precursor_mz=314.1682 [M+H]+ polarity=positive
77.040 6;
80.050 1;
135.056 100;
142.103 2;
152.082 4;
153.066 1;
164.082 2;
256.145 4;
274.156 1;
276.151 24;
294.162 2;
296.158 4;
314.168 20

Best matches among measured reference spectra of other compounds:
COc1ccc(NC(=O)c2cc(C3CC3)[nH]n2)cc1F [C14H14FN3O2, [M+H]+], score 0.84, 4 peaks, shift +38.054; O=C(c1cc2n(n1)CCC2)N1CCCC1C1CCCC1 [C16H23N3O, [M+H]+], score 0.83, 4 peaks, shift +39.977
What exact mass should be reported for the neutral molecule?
313.1602
Formula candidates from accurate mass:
C15H21F2N3O2 (+2.4 ppm), C20H24ClN (+3.8 ppm), C15H24FN3OS (-4.8 ppm); 25 CHNOPSFCl formulas within 10 ppm
Proposed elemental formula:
C15H21F2N3O2
Annotated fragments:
296.158 C15H20F2N3O+, 256.145 C15H18N3O+, 152.082 C7H10N3O+
Total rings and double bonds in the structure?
6
SMILES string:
O=C(NCC(F)(F)C1(O)CCCCC1)c1n[nH]c2c1CCC2
MS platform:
Bruker timsTOF Pro 2
Which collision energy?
20/40/60 eV combined
Collision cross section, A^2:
172.1
